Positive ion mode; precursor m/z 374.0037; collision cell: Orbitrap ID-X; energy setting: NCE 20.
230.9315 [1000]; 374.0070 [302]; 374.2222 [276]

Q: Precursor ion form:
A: [M+H]+
Q: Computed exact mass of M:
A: 372.9964
Q: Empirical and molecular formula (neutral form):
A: C17H12INO
